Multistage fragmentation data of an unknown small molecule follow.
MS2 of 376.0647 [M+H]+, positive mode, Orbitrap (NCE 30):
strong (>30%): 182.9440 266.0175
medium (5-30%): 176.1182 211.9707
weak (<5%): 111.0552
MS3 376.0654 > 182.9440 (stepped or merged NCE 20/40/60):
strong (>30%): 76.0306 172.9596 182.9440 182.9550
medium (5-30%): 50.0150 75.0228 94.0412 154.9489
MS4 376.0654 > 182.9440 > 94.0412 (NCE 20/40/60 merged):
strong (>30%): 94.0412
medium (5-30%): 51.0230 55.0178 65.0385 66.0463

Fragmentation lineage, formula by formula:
C17H19BrN3O2+ -(C10H15N3O)-> C7H4BrO+
{"formula": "C17H18BrN3O2", "smiles": "Cc1ccc(OCC2CCN(C(=O)c3cccc(Br)c3)C2)nn1"}
